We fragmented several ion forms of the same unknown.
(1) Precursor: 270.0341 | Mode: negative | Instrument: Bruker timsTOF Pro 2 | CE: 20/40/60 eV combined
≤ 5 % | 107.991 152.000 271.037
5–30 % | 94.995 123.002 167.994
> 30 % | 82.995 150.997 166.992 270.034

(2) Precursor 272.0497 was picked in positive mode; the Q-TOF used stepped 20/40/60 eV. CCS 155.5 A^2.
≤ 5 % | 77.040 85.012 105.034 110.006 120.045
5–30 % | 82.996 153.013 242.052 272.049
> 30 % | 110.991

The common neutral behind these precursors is 271.0414 from 270.0341 as [M-H]-; 271.0424 from 272.0497 as [M+H]+.
1. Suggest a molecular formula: C13H9N3O2S
2. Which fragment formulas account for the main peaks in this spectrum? from the [M+H]+ precursor, 110.991 C5H3OS+; 82.996 C4H3S+; 77.040 C6H5+
3. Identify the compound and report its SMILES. O=C(Nc1nonc1-c1ccccc1)c1cccs1
4. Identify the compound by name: N-(4-phenyl-1,2,5-oxadiazol-3-yl)thiophene-2-carboxamide
